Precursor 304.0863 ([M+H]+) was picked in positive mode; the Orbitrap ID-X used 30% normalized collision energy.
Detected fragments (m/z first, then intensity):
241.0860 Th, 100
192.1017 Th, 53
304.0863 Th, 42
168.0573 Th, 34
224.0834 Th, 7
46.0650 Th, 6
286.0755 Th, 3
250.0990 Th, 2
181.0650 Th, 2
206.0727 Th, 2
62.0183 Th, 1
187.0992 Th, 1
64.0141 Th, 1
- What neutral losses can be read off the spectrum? H2O (water) to 286.0755
- From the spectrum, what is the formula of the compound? C14H19Cl2NO2
- Inferred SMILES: O=C(O)CCCc1ccc(N(CCCl)CCCl)cc1
- Known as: chlorambucil
